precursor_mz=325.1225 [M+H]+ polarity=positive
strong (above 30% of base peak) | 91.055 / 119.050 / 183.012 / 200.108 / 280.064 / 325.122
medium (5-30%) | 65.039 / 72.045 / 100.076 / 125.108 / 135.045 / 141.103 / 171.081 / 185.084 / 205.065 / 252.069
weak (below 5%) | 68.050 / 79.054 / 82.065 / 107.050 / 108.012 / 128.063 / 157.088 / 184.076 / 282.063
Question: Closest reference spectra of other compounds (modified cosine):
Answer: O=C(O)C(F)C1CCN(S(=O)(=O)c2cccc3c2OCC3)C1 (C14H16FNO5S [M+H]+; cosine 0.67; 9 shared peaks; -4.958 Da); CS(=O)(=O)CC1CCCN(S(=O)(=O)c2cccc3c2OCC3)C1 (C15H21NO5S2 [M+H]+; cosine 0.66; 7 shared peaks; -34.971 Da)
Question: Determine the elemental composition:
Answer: C15H20N2O4S
Question: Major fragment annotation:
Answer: 280.064 C13H14NO4S+, 183.012 C8H7O3S+, 125.108 C7H13N2+, 119.050 C8H7O+, 91.055 C7H7+
Question: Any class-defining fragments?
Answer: 91.055 = benzyl/tropylium
Question: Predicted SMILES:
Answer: N1(S(=O)(=O)c2cccc3c2OCC3)CCC(C(=O)N(C)C)C1
Question: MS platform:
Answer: Bruker timsTOF Pro 2
Question: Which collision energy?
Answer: stepped 20/40/60 eV
Question: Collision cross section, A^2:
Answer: 170.6
